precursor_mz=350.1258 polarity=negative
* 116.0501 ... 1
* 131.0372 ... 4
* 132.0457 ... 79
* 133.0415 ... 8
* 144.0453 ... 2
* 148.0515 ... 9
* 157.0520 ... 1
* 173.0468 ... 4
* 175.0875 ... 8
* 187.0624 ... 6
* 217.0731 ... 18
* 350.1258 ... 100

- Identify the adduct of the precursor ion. [M-H]-
- Deduce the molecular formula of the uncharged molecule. C18H17N5O3
- What's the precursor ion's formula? C18H16N5O3-
- Structure, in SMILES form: Cn1ncc2c(O)c(C(=O)NCCN3C(=O)Cc4ccccc43)cnc21
- MS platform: Bruker timsTOF Pro 2
- Which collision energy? stepped 20/40/60 eV
- Collision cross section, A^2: 192.4
